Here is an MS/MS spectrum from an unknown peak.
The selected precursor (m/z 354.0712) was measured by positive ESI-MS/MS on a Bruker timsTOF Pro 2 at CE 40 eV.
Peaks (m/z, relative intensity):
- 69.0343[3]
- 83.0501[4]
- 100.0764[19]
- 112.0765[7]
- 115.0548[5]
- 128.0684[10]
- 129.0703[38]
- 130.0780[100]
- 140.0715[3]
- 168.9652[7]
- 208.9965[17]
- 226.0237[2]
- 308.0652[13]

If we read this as [M+H]+, the neutral should be 354.0712 - 1.0073 = 353.0639 Da.
Allowing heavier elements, C16H20BrNO3 fits at +3.6 ppm (RDBE 7).
Main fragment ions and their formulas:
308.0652 C15H19BrNO+, loss of formic acid (or H2O + CO) (CH2O2)
208.9965 C10H10Br+, loss of C6H11NO3
130.0780 C10H10+, loss of C6H11BrNO3
129.0703 C10H9+, loss of C6H12BrNO3
100.0764 C5H10NO+, loss of C11H11BrO2
Interpreted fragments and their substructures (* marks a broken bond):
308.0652 *CC(C)CC(=O)N1CCCC1c1cccc(Br)c1
208.9965 *CCCC(*)c1cccc(Br)c1
100.0764 *C(=O)N1CCCC1*
We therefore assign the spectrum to CC(CC(=O)O)CC(=O)N1CCCC1c1cccc(Br)c1, a compound of formula C16H20BrNO3.
